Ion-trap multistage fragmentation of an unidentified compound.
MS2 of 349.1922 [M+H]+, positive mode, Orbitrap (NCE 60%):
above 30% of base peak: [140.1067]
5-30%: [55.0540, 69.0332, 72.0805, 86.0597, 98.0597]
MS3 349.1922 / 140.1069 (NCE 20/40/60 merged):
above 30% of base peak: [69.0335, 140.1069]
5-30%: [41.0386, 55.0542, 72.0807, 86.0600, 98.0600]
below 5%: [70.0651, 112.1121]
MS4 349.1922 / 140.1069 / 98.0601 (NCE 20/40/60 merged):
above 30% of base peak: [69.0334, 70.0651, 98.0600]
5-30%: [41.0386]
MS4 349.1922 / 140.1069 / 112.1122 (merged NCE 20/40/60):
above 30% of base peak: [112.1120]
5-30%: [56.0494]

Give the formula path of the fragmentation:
C19H26FN2O3+, minus C11H12FNO2 gives C8H14NO+, minus C3H6 gives C5H8NO+
C19H26FN2O3+, minus C11H12FNO2 gives C8H14NO+, minus CO gives C7H14N+
Formula: C19H25FN2O3. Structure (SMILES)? CC(C)C(C(=O)N1CCOC(c2cccc(F)c2)C1)N1CCCC1=O.
